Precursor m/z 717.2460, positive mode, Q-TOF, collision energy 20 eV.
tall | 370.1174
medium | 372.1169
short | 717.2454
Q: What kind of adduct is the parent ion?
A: [2M+Na]+
Q: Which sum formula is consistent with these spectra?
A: C15H20F3N3OS
Q: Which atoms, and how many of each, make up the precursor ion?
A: C30H40F6N6NaO2S2+
